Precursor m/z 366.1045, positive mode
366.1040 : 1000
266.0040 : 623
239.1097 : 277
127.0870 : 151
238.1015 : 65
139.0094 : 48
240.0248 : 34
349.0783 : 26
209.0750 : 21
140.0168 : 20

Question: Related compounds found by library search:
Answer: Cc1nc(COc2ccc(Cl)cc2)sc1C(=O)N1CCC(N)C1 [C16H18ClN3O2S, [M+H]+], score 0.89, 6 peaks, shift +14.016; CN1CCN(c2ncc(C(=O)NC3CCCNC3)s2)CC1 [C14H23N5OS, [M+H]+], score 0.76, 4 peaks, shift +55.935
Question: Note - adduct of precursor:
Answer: [M+H]+
Question: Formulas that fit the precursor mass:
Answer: C17H20ClN3O2S (+2.0 ppm), C23H12FN3O (+2.1 ppm), C9H24ClN5O4S2 (+3.8 ppm); 115 CHNOPSFCl formulas within 10 ppm
Question: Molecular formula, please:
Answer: C17H20ClN3O2S
Question: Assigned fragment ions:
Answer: 266.0040 C12H9ClNO2S+; 240.0248 C11H11ClNOS+; 238.1015 C11H16N3OS+; 127.0870 C6H11N2O+
Question: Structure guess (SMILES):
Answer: Cc1nc(COc2ccc(Cl)cc2)sc1C(=O)N1CCC(CN)C1
Question: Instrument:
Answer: Bruker timsTOF Pro 2
Question: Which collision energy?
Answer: 20 eV
Question: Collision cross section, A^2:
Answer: 194.9
